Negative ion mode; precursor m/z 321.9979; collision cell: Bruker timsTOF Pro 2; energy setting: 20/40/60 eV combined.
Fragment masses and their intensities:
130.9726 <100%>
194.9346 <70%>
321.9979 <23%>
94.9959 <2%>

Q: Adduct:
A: [M-H]-
Q: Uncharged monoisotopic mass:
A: 323.0053
Q: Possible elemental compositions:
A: C11H14ClNO4S2 (-0.3 ppm), C14H11Cl2N3S (+0.3 ppm), C13H6FNO8 (-8.0 ppm); 81 CHNOPSFCl formulas within 10 ppm
Q: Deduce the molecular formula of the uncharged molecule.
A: C11H14ClNO4S2
Q: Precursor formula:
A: C11H13ClNO4S2-
Q: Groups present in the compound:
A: carboxylic acid, sulfonamide, pyrrolidine, thiophene, aryl chloride
Q: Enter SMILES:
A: Cc1cc(S(=O)(=O)N2CCC(C)C2C(=O)O)sc1Cl
